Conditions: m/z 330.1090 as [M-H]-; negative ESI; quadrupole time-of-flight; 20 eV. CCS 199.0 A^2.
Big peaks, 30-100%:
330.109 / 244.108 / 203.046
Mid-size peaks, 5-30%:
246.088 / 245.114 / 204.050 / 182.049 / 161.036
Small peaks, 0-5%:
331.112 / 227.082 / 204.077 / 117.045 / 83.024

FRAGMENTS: 246.088 C12H12N3O3-, 244.108 C13H14N3O2-, 227.082 C13H11N2O2-, 83.024 C3H3N2O-
FORMULA: C16H17N3O5
RDBE: 10
SMILES: Cc1nc(-c2cccc(C(=O)N3CCOC(CC(=O)O)C3)c2)no1
